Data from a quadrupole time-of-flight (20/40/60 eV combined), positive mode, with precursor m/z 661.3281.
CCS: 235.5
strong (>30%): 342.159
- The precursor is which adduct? [2M+Na]+
- What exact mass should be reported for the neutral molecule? 319.1696
- Molecular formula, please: C17H22FN3O2
- Ring/double-bond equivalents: 8
